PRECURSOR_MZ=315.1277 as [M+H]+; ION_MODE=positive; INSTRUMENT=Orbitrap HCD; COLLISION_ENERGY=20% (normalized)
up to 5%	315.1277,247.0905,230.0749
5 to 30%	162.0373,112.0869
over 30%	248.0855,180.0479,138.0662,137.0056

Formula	C16H18N4OS
Smiles	O=C(CC(c1ccsc1)n1cccc1)NCCn1cccn1
Name	N-[2-(1H-pyrazol-1-yl)ethyl]-3-(1H-pyrrol-1-yl)-3-(thiophen-3-yl)propanamide
